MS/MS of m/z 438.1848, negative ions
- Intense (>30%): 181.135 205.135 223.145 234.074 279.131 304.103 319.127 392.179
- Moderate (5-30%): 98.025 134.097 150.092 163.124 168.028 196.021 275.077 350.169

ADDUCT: [M+HCOO]-
NEUTRAL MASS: 393.1864
FORMULA: C20H25F2N3O3
PRECURSOR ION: C21H26F2N3O5-
SMILES: CC(=O)NCC12CC(C(=O)NCc3cc(F)cc(F)c3)(C1)C1(CCNCC1)O2
INSTRUMENT: Bruker timsTOF Pro 2
COLLISION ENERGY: 40 eV
CCS: 204.6
